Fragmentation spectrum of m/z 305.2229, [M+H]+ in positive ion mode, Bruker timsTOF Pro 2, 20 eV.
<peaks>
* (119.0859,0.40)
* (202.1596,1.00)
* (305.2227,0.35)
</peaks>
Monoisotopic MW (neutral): 304.2151
Formulas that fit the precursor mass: C18H28N2O2 (+1.8 ppm), C17H33ClO2 (-4.2 ppm), C11H25FN8O (+6.9 ppm); 9 CHNOPSFCl formulas within 10 ppm
Formula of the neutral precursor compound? C18H28N2O2
Predicted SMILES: CCN(CC(=O)O)C1CCN(Cc2c(C)cccc2C)CC1
